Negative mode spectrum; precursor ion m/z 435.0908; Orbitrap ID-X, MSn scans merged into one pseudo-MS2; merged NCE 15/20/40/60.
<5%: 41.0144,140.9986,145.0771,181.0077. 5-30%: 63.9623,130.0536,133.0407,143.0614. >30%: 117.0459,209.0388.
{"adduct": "[M-H]-", "formula": "C19H21ClN4O4S", "groups": "methoxy, aniline nitrogen, sulfonamide, urea, benzene ring, aryl chloride", "smiles": "COc1ccc(Cl)cc1NC(=O)NCCN1c2ccccc2N(C2CC2)S1(=O)=O"}
